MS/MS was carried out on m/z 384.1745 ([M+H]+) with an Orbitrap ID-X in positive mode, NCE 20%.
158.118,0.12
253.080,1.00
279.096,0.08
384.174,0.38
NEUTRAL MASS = 383.1667
FORMULA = C21H25N3O2S
FRAGMENTS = 279.096 C17H15N2S+, 253.080 C15H13N2S+, 158.118 C8H16NO2+
CLASS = Benzothiazepines / Dibenzothiazepines
NAME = quetiapine
SMILES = OCCOCCN1CCN(C2=Nc3ccccc3Sc3ccccc32)CC1
